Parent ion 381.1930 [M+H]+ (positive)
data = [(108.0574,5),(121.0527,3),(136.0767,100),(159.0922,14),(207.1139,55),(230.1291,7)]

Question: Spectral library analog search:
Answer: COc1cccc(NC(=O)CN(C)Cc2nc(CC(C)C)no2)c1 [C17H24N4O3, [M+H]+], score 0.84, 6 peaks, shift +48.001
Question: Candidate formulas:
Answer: C21H24N4O3 (+2.3 ppm), C17H29FO8 (+2.8 ppm), C13H28N6O5S (+4.0 ppm), C16H33ClN4S2 (+5.8 ppm), C15H29ClN4O5 (+8.1 ppm); 69 CHNOPSFCl formulas within 10 ppm
Question: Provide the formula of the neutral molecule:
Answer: C21H24N4O3
Question: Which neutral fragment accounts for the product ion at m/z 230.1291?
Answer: C8H9NO2
Question: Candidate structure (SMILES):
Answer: CCc1ccc(-c2noc(CN(C)CC(=O)Nc3cccc(OC)c3)n2)cc1
Question: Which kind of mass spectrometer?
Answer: Bruker timsTOF Pro 2
Question: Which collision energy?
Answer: stepped 20/40/60 eV
Question: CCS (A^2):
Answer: 199.4
